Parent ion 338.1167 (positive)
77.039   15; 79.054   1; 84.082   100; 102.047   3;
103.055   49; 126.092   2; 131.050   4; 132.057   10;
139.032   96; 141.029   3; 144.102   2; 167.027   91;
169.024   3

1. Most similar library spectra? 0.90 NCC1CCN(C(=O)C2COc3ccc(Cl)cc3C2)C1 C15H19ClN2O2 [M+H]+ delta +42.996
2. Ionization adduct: [M+H]+
3. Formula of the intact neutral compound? C17H20ClNO4
4. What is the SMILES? O=C(O)CC1CCCCN1C(=O)Cc1cc(Cl)cc2c1OCC2
5. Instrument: Bruker timsTOF Pro 2
6. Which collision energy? 60 eV
7. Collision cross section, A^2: 175.8
